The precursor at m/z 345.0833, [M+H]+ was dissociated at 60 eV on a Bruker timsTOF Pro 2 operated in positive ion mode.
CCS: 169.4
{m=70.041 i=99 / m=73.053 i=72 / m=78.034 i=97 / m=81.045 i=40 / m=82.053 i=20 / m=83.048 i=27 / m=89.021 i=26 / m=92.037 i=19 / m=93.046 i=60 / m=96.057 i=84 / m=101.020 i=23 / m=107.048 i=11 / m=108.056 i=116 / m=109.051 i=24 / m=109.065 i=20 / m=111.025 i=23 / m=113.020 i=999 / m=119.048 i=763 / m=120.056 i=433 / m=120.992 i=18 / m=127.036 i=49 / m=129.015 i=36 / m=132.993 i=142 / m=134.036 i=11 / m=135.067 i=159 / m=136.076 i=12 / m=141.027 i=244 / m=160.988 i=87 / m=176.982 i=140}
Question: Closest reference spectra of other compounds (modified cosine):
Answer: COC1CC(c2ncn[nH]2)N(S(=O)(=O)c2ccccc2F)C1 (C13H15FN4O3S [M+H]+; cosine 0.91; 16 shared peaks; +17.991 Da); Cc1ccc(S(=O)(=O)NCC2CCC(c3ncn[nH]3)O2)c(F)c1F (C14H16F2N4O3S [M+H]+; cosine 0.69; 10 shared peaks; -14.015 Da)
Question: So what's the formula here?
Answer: C13H14F2N4O3S
Question: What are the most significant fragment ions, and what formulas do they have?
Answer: 176.982 C6H3F2O2S+, 160.988 C6H3F2OS+, 120.056 C6H6N3+, 113.020 C6H3F2+, 108.056 C5H6N3+, 81.045 C4H5N2+, 78.034 C5H4N+, 70.041 C2H4N3+
Question: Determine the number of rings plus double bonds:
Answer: 8
Question: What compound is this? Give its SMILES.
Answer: COC1CC(c2ncn[nH]2)N(S(=O)(=O)c2cccc(F)c2F)C1
